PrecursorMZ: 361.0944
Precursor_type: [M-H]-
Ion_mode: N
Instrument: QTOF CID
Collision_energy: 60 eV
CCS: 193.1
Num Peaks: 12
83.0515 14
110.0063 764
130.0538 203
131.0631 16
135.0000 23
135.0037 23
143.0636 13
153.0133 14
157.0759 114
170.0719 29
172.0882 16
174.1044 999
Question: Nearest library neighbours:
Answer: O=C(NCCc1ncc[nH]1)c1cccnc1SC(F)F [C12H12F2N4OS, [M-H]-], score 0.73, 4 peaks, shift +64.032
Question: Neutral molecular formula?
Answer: C17H16F2N4OS
Question: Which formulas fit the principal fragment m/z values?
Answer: 157.0759 C10H9N2-, 130.0538 C8H6N2-, 110.0063 C5H4NS-
Question: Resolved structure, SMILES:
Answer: c1(CCCNC(=O)c2cccnc2SC(F)F)nc2ccccc2[nH]1
